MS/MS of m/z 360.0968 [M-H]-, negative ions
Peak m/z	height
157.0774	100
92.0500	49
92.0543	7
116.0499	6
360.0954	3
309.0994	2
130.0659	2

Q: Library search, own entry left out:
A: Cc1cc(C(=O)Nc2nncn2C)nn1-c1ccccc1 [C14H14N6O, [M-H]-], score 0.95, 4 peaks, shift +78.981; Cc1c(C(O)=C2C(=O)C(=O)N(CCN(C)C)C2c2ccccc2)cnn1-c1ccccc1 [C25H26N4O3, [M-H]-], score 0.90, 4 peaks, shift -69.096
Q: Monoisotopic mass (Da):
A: 361.1038
Q: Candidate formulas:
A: C18H14F3N3O2 (+0.7 ppm), C9H21Cl2N7O4 (+2.4 ppm), C10H13F2N9O4 (-4.9 ppm); 100 CHNOPSFCl formulas within 10 ppm
Q: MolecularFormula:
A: C18H14F3N3O2
Q: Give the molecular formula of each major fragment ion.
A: 157.0774 C10H9N2-; 92.0500 C6H6N-
Q: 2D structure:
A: Cc1cc(C(=O)Nc2ccc(OC(F)F)c(F)c2)nn1-c1ccccc1
Q: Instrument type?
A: Bruker timsTOF Pro 2
Q: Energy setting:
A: 40 eV
Q: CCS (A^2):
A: 190.1
